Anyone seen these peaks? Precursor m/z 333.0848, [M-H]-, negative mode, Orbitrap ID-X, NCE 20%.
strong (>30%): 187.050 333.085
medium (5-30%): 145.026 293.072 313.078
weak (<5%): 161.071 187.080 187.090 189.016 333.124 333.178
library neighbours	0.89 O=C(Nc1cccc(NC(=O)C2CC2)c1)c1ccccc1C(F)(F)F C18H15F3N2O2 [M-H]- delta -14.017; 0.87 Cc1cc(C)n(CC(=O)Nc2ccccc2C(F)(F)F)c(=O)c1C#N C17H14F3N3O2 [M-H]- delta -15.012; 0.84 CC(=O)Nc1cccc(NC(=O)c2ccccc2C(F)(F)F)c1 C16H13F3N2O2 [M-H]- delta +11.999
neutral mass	334.0929
formula	C17H13F3N2O2
fragments	313.078 C17H11F2N2O2-, 293.072 C17H10FN2O2-, 187.050 C10H7N2O2-, 161.071 C9H9N2O-, 145.026 C7H4F3-
neutral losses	FH (hydrogen fluoride) to 313.078
smiles	CN1C(=O)Cc2cc(NC(=O)c3ccccc3C(F)(F)F)ccc21
